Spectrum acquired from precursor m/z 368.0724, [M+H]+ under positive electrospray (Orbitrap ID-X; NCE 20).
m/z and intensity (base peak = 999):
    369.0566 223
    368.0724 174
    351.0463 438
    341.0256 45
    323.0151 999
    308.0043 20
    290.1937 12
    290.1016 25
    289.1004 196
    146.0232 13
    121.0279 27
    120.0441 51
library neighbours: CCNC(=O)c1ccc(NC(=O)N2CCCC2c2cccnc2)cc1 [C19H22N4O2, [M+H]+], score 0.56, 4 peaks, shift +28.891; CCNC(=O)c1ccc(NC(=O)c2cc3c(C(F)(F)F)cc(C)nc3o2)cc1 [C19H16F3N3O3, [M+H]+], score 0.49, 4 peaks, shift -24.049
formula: C15H17N3O4S2
fragments: 351.0463 C15H15N2O4S2+; 323.0151 C13H11N2O4S2+; 289.1004 C15H17N2O2S+; 120.0441 C7H6NO+
smiles: CCNC(=O)c1ccc(NC(=O)Cc2ccc(S(N)(=O)=O)s2)cc1
